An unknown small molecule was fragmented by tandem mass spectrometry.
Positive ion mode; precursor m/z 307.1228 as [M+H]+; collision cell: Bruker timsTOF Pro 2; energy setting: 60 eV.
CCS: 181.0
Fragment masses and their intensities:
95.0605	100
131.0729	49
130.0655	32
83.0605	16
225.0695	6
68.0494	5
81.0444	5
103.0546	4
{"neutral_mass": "306.1150", "fragments": "225.0695 C10H13N2O2S+, 131.0729 C9H9N+, 130.0655 C9H8N+, 103.0546 C8H7+, 95.0605 C5H7N2+, 83.0605 C4H7N2+, 81.0444 C4H5N2+", "formula": "C14H18N4O2S", "rdbe": "8", "smiles": "S(=O)(=O)(NC)c1ccc2c(c1)CCN2Cc1cncn1C"}
